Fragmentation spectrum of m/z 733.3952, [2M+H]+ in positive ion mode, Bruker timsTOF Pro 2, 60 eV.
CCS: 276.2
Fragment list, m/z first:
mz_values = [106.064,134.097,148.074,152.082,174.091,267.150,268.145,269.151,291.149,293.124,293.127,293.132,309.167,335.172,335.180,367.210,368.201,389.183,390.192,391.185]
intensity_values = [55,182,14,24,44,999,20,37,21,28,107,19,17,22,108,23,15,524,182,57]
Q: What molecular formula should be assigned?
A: C22H26N2O3
Q: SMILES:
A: O=C(CC(C)OC)Nc1ccc(CC(=O)N2CCCc3ccccc32)cc1
